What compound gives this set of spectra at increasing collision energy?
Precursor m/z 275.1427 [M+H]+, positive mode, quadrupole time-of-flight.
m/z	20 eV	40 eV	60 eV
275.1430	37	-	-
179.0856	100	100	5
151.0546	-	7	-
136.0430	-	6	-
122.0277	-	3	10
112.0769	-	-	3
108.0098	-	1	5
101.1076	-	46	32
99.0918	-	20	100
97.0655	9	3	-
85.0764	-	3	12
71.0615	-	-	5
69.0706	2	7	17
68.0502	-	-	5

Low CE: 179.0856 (C6H15N2O2S+) most intense. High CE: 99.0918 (C5H11N2+) most intense.
1. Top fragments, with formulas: 179.0856 C6H15N2O2S+, 122.0277 C3H8NO2S+, 101.1076 C5H13N2+, 99.0918 C5H11N2+, 69.0706 C5H9+
2. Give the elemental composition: C12H22N2O3S
3. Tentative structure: O=C(C1CCCC1)N1CCCN(S(C)(=O)=O)CC1
